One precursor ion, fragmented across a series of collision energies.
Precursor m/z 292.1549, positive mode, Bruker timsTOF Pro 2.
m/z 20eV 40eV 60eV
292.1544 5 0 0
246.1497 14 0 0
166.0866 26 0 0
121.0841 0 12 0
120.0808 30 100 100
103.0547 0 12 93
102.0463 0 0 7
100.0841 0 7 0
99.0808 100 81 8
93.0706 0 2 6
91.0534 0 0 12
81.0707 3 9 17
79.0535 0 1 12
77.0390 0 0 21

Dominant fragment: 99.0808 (C6H11O+) at low energy, 120.0808 (C8H10N+) at high energy.
Anyone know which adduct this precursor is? [M+H]+
Formula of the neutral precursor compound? C16H21NO4
Structure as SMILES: c1(CC(NC(=O)C2OC(C)CC2C)C(=O)O)ccccc1
Name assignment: (2R)-2-[(3,5-dimethyloxolan-2-yl)formamido]-3-phenylpropanoic acid
